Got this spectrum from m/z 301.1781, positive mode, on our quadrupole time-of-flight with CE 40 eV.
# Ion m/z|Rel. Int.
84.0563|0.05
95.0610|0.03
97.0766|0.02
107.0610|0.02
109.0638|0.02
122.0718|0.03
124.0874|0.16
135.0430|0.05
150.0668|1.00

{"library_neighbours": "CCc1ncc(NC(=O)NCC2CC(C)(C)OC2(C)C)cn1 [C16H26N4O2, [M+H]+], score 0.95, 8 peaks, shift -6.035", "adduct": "[M+H]+", "formula": "C15H20N6O", "rdbe": "9", "smiles": "CCc1ncc(NC(=O)Nc2cnn(C3CCCC3)c2)cn1"}
